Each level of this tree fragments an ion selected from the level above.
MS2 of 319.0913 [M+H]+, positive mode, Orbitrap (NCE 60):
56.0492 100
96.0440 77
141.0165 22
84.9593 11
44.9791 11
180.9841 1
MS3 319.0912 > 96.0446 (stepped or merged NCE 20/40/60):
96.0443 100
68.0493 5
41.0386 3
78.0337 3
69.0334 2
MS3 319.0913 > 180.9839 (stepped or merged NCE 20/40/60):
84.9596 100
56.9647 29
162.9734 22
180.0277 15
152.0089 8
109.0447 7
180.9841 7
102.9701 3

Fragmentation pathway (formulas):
C16H16FN2O2S+ -(C11H10FNOS)-> C5H6NO+
{"formula": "C16H15FN2O2S", "smiles": "O=C(CSc1ccc(F)cc1)N1CC(Oc2ccncc2)C1"}
